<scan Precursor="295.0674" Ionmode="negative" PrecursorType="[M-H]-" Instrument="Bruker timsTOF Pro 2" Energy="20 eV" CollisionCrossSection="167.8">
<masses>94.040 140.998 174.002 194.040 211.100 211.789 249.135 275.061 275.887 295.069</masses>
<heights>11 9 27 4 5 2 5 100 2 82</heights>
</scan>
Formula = C12H13FN4O2S
Smiles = O=S(=O)(NCCNc1ncccn1)c1ccccc1F
